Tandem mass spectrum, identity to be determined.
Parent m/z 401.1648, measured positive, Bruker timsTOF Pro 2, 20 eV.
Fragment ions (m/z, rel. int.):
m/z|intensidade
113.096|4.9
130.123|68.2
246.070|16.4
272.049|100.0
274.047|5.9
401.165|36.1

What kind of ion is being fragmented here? [M+H]+. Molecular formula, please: C20H24N4O3S. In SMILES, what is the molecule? CC1(CNC(=O)Nc2nc(-c3ccc4c(c3)CCC(=O)N4)cs2)CCOCC1. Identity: 1-[(4-methyloxan-4-yl)methyl]-3-[4-(2-oxo-1,2,3,4-tetrahydroquinolin-6-yl)-1,3-thiazol-2-yl]urea.
